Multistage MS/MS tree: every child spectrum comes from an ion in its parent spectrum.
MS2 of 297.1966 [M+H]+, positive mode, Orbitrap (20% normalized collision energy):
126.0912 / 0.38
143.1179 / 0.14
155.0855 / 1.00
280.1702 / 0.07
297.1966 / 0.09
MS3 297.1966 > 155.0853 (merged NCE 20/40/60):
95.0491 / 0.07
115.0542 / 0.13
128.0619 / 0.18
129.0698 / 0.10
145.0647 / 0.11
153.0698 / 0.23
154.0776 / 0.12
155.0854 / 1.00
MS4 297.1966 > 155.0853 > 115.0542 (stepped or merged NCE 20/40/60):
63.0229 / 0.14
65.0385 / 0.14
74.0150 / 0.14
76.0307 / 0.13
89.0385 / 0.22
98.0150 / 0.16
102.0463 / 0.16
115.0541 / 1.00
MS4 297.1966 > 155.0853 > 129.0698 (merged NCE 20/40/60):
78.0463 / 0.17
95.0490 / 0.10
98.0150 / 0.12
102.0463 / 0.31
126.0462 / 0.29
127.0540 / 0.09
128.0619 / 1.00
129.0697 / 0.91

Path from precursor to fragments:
C19H25N2O+ -(C7H14N2O)-> C12H11+ -(C3H4)-> C9H7+
C19H25N2O+ -(C7H14N2O)-> C12H11+ -(C2H2)-> C10H9+
State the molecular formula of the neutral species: C19H24N2O. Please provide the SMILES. c1ccc2ccccc2c1C(C)NC(=O)C1CCCC1CN.
